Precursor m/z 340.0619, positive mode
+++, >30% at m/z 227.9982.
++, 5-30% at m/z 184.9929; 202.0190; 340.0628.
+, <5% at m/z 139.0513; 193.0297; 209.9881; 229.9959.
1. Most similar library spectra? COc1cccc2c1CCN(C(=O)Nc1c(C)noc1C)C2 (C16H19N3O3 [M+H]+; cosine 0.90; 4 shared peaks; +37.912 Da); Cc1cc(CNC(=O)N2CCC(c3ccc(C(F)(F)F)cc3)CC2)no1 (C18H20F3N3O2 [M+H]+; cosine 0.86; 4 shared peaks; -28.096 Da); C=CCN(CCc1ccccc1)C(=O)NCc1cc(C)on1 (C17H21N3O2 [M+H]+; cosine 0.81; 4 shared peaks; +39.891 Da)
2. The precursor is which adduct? [M+H]+
3. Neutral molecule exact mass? 339.0541
4. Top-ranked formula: C15H15Cl2N3O2
5. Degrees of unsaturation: 9
6. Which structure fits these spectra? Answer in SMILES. Cc1noc(C)c1NC(=O)N1CCc2c(ccc(Cl)c2Cl)C1
7. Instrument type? Bruker timsTOF Pro 2
8. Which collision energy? 20 eV
9. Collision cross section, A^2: 180.8
